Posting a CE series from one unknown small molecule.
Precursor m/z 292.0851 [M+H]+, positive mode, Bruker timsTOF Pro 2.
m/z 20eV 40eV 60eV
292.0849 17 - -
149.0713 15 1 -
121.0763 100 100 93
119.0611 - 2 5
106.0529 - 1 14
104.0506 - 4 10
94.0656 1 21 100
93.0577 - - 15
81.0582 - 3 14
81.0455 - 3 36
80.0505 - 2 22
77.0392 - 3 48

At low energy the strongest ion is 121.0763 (C7H9N2+), but at high energy 94.0656 (C6H8N+) outgrows it.
fragments: 149.0713 C8H9N2O+; 121.0763 C7H9N2+; 106.0529 C6H6N2+; 104.0506 C7H6N+; 94.0656 C6H8N+; 93.0577 C6H7N+; 81.0582 C5H7N+; 81.0455 C4H5N2+
formula: C14H14ClN3O2
smiles: O=C(Nc1ccc(O)c(Cl)c1)C1CCc2cn[nH]c2C1
